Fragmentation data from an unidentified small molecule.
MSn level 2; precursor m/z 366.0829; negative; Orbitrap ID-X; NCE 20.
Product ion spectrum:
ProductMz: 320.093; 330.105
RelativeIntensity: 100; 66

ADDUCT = [M+Cl]-
FORMULA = C17H15F2N3O2
SMILES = CC(NC(=O)c1ccc2cncn2c1)c1cccc(OC(F)F)c1
